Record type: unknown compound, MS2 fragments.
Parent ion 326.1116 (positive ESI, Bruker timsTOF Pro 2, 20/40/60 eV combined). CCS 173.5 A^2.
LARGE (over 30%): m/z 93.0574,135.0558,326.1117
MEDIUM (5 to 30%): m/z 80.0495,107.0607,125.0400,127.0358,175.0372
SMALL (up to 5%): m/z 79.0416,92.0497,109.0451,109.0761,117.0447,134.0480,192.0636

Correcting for [M+H]+, the parent compound comes out at 326.1116 - 1.0073 = 325.1043 Da.
Of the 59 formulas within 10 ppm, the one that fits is C15H14F3N3O2 (+1.6 ppm, RDBE 9).
Annotated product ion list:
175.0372 C8H6F3O+, loss of C7H9N3O
135.0558 C7H7N2O+, loss of C8H8F3NO
127.0358 C7H5F2+, loss of C8H10FN3O2
125.0400 C7H6FO+, loss of C8H9F2N3O
107.0607 C6H7N2+, loss of C9H8F3NO2
93.0574 C6H7N+, loss of C9H8F3N2O2
92.0497 C6H6N+, loss of C9H9F3N2O2
80.0495 C5H6N+, loss of C10H9F3N2O2
Structural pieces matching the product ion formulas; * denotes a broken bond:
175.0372 *Cc1c(F)cccc1OC(F)F
135.0558 *C(=O)NCc1ccncc1
125.0400 *Cc1c(F)cccc1O*
107.0607 *NCc1ccncc1
Assigned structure n1ccc(CNC(=O)NCc2c(F)cccc2OC(F)F)cc1; molecular formula C15H14F3N3O2.
